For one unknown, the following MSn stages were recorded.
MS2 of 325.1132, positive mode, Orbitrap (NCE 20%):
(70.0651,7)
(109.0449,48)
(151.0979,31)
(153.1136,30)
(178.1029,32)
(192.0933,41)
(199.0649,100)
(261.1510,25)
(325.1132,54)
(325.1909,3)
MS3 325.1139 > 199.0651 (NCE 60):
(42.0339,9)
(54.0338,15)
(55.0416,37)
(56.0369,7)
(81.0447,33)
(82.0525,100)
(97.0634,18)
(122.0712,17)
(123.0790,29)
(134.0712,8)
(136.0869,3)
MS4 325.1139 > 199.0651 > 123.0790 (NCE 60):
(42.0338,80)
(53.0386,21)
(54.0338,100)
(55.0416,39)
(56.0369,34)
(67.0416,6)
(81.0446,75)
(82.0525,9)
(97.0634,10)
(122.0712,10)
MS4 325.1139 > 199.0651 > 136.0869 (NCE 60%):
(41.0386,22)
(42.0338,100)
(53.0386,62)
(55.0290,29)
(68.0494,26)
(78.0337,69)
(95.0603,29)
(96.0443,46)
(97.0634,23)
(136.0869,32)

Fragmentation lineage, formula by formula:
C14H18FN4O2S+ -(C7H7FO)-> C7H11N4OS+ -(CH2NOS)-> C6H9N3+
C14H18FN4O2S+ -(C7H7FO)-> C7H11N4OS+ -(HNOS)-> C7H10N3+
Which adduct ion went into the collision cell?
[M+H]+
Identify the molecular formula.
C14H17FN4O2S
Which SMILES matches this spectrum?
Cc1nc(C2CCCN2S(=O)(=O)Cc2cccc(F)c2)n[nH]1
Which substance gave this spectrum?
3-{1-[(3-FLUOROPHENYL)METHANESULFONYL]PYRROLIDIN-2-YL}-5-METHYL-4H-1,2,4-TRIAZOLE
